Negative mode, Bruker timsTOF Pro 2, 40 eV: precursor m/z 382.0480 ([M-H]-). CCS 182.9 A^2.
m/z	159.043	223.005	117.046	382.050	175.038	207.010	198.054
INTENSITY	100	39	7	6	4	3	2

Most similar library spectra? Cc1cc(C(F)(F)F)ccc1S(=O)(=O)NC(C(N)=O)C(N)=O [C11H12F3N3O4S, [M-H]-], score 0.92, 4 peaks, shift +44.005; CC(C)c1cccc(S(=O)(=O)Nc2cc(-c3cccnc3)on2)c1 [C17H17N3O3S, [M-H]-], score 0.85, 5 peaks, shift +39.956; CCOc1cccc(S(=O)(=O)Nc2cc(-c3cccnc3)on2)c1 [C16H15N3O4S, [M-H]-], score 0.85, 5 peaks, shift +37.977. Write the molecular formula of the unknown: C16H12F3N3O3S. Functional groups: sulfonamide, benzene ring, pyridine, trifluoromethyl. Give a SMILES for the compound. Cc1ccc(S(=O)(=O)Nc2cc(-c3cccnc3)on2)cc1C(F)(F)F.
